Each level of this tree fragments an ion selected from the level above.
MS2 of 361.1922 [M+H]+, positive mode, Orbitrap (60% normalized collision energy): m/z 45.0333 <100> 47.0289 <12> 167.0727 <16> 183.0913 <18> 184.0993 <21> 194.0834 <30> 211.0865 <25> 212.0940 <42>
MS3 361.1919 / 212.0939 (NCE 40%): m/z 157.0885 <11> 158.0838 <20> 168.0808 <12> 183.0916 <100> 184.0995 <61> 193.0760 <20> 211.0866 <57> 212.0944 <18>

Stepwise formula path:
C20H26FN2O3+, minus C7H14FO2 gives C13H12N2O+
1. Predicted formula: C20H25FN2O3
2. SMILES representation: CNc1ccc(C=Cc2ccc(OCCOCCOCCF)nc2)cc1
3. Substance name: Flobetapir
